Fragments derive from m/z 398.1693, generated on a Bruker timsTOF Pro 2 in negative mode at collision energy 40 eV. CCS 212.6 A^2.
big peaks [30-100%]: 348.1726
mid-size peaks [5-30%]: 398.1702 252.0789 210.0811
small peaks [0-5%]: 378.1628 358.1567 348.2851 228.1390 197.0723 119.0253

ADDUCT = [M-H]-
CANDIDATE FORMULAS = C19H24F3N3O3 (-1.0 ppm), C22H23F2N3O2 (+1.9 ppm), C17H32ClFNO4P (+6.1 ppm); 93 CHNOPSFCl formulas within 10 ppm
FORMULA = C22H23F2N3O2
FRAGMENTS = 378.1628 C22H21FN3O2-, 358.1567 C22H20N3O2-, 348.1726 C21H22N3O2-, 252.0789 C14H10N3O2-
GROUPS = amide; benzene ring; pyridine
SMILES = O=C(Nc1ccncc1)c1ccc(CNC(=O)C2CCCC3(C2)CC3(F)F)cc1
